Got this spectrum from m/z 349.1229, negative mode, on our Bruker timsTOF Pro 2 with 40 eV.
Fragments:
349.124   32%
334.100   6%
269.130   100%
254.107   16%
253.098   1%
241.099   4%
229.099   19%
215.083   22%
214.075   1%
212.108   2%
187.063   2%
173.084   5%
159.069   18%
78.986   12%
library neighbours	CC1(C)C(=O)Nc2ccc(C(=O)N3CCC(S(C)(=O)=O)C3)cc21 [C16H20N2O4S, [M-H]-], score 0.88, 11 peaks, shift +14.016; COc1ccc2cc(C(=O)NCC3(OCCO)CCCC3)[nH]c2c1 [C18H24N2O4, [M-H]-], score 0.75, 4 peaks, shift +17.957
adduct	[M-H]-
formula	C17H22N2O4S
smiles	c1(C(=O)N2CCCC(S(C)(=O)=O)C2)ccc2c(c1)C(C)(C)C(=O)N2
